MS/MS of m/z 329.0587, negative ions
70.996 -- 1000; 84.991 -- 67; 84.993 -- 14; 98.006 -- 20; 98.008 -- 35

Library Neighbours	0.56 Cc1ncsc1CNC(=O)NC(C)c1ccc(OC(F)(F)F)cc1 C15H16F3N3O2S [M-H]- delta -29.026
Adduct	[M-H]-
Candidate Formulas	C14H13F3N2O2S (+3.0 ppm), C10H13F3N2O7 (-4.6 ppm), C16H11F5O2 (-5.9 ppm), C7H10F4N8OS (+7.7 ppm), C11H9F3N6O3 (-8.6 ppm); 100 CHNOPSFCl formulas within 10 ppm
Formula	C14H13F3N2O2S
Precursor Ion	C14H12F3N2O2S-
Smiles	c1(OC(F)(F)F)ccc(C(C)NC(=O)c2scnc2C)cc1
Name	4-methyl-N-{1-[4-(trifluoromethoxy)phenyl]ethyl}-1,3-thiazole-5-carboxamide
Instrument	Bruker timsTOF Pro 2
Collision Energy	60 eV
Ccs	173.8
